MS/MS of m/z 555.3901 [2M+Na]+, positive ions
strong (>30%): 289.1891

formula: C15H26N2O2
fragments: 289.1891 C15H26N2NaO2+
instrument: Bruker timsTOF Pro 2
collision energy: 40 eV
ccs: 259.1
